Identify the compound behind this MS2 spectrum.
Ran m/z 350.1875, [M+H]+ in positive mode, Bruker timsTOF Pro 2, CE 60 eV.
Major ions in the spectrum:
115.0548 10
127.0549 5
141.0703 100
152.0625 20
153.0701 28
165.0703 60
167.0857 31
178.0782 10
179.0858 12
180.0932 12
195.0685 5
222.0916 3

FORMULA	C21H23N3O2
NAME	N-[(5-methyl-1,2-oxazol-3-yl)methyl]-4-(naphthalen-1-yl)piperidine-1-carboxamide
SMILES	C(NC(=O)N1CCC(c2cccc3ccccc23)CC1)c1cc(C)on1
